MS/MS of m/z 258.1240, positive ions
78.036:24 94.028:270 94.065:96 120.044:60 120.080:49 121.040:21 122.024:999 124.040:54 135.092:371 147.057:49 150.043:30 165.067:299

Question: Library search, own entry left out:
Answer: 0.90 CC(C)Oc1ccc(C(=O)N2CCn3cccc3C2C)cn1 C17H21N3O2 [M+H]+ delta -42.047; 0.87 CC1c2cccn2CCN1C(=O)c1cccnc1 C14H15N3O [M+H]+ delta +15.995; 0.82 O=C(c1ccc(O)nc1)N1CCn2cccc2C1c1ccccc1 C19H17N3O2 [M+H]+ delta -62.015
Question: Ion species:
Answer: [M+H]+
Question: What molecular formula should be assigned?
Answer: C14H15N3O2
Question: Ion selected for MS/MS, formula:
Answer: C14H16N3O2+
Question: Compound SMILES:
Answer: CC1c2cccn2CCN1C(=O)c1ccc(O)nc1
Question: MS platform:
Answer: Bruker timsTOF Pro 2
Question: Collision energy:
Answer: 40 eV
Question: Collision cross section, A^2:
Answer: 165.6
